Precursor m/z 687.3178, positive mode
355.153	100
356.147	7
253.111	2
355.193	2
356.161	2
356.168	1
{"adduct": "[2M+Na]+", "formula": "C20H20N4O", "fragments": "355.153 C20H20N4NaO+", "smiles": "C1CC1N(Cc1ccccc1)C(=O)c1ccccc1Cn1cncn1", "instrument": "Bruker timsTOF Pro 2", "collision_energy": "60 eV", "ccs": "255.0"}
